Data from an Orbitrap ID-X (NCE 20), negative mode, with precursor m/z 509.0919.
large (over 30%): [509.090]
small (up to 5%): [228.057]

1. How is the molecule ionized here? [M-H]-
2. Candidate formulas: C24H22ClF3N2O3S (0.0 ppm), C23H11F5N8O (+3.1 ppm), C23H20ClN6O4P (+3.8 ppm); 294 CHNOPSFCl formulas within 5 ppm
3. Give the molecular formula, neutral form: C24H22ClF3N2O3S
4. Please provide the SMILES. O=S(=O)(NCCCN1c2ccccc2CCc2ccc(Cl)cc21)c1ccc(OC(F)(F)F)cc1
5. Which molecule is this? RTC-5
